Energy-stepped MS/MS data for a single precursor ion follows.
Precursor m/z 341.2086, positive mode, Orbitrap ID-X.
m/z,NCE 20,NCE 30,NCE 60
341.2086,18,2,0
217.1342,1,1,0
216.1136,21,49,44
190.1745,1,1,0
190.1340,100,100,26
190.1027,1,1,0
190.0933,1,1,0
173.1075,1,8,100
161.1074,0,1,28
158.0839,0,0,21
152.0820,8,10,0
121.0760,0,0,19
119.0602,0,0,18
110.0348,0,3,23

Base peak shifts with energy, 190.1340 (C11H16N3+) first, then 173.1075 (C11H13N2+) at the top of the ramp.
{"adduct": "[M+H]+", "fragments": "216.1136 C12H14N3O+; 190.1340 C11H16N3+; 173.1075 C11H13N2+; 161.1074 C10H13N2+; 158.0839 C10H10N2+; 152.0820 C7H10N3O+; 121.0760 C7H9N2+; 119.0602 C7H7N2+", "formula": "C18H24N6O", "smiles": "CC(C)n1cc(NC(=O)N2Cc3ncccc3N3CCCC3C2)cn1"}
